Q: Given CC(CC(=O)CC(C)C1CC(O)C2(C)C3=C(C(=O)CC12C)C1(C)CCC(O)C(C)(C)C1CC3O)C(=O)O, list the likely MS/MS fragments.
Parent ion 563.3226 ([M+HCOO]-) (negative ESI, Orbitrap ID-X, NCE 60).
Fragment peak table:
strong (>30%): 287.1643 [C18H23O3-] 301.1798 [C19H25O3-]
medium (5-30%): 151.1119 [C10H15O-] 195.1017 [C11H15O3-] 235.1693 [C15H23O2-] 287.2006 [C19H27O2-] 302.1880 [C19H26O3-] 303.1955 [C19H27O3-]
